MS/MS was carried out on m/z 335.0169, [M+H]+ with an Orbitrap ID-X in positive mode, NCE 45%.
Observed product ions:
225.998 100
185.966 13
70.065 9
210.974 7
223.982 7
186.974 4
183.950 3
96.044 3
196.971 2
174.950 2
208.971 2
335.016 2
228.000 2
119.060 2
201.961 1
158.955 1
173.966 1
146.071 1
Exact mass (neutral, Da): 334.0099
Calculated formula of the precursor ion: C10H16BrN4O2S+
From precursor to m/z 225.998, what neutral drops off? C2H7NO2S
What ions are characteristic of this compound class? 70.065 = pyrrolinium (proline/pyrrolidine immonium)
Molecular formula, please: C10H15BrN4O2S
In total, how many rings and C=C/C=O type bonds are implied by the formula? 5
Give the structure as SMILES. CN(C1CCN(c2ncc(Br)cn2)C1)S(C)(=O)=O
